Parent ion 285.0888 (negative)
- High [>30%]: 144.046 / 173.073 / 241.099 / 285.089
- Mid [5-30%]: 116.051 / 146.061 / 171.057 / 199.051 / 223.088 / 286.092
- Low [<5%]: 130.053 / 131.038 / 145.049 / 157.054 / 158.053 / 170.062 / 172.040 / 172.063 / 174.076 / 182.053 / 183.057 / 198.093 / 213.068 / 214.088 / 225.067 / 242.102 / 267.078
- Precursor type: [M-H]-
- Proposed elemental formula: C15H14N2O4
- What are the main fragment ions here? 241.099 C14H13N2O2-, 173.073 C10H9N2O-, 144.046 C9H6NO-
- What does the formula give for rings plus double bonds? 10
- Can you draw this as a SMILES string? O=C(O)C1CC1C(=O)NCc1cc(=O)[nH]c2ccccc12
- Putative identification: 2-{[(2-oxo-1,2-dihydroquinolin-4-yl)methyl]carbamoyl}cyclopropane-1-carboxylic acid
- Instrument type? Bruker timsTOF Pro 2
- Which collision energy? 20/40/60 eV combined
